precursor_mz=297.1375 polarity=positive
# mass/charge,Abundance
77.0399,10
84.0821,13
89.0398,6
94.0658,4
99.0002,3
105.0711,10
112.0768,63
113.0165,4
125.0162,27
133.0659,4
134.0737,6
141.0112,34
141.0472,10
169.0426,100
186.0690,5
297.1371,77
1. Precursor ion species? [M+H]+
2. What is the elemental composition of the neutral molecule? C15H21ClN2O2
3. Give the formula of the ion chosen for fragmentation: C15H22ClN2O2+
4. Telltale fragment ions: 125.0162 = chlorobenzyl; 84.0821 = tetrahydropyridinium (piperidine type); 77.0399 = phenyl
5. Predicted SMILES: CCOc1cc(Cl)ccc1CNC(=O)C1CCNCC1
6. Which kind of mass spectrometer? Bruker timsTOF Pro 2
7. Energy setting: 20/40/60 eV combined
8. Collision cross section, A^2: 176.2
